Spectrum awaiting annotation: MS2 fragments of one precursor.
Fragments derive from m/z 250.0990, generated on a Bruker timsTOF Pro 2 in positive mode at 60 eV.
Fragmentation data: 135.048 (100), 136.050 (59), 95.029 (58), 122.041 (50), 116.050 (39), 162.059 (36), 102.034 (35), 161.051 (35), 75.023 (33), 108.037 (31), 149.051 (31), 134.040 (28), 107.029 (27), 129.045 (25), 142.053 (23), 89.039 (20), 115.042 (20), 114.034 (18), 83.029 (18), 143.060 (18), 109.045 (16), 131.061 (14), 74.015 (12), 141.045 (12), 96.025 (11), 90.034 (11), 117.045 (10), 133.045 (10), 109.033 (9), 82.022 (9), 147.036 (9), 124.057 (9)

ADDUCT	[M+H]+
FORMULA	C12H12FN3O2
SMILES	COCC(=O)Nc1ccc(-n2cccn2)c(F)c1
